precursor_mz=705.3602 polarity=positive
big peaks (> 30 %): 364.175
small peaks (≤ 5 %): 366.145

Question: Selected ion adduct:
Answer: [2M+Na]+
Question: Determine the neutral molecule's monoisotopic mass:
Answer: 341.1852
Question: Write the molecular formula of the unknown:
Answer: C18H23N5O2
Question: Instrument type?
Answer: Bruker timsTOF Pro 2
Question: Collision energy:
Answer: 40 eV
Question: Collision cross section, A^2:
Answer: 252.6
